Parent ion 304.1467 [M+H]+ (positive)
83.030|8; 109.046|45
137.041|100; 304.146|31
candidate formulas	C14H23FNO3P (-1.8 ppm), C16H18FN3O2 (+3.7 ppm), C9H15F2N9O (+8.8 ppm), C15H26ClNOS (-9.7 ppm); 29 CHNOPSFCl formulas within 10 ppm
formula	C16H18FN3O2
precursor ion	C16H19FN3O2+
diagnostic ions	109.046 = fluorobenzyl
rdbe	9
smiles	Cc1noc(C2CCCN(C(=O)c3ccc(C)c(F)c3)C2)n1
name	1-(3-fluoro-4-methylbenzoyl)-3-(3-methyl-1,2,4-oxadiazol-5-yl)piperidine
instrument	Bruker timsTOF Pro 2
collision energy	20/40/60 eV combined
